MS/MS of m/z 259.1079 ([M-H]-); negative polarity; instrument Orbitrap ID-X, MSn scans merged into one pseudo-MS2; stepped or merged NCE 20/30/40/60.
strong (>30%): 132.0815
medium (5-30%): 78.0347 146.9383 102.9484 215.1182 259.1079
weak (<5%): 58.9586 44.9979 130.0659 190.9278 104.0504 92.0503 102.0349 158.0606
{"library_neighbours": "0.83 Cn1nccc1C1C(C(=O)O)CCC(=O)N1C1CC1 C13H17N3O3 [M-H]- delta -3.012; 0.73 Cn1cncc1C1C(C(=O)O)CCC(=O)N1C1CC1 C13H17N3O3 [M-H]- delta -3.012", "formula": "C14H16N2O3", "fragments": "215.1182 C13H15N2O-; 132.0815 C9H10N-; 78.0347 C5H4N-; 44.9979 CHO2-", "smiles": "O=C(O)C1CCC(=O)N(C2CC2)C1c1ccncc1"}
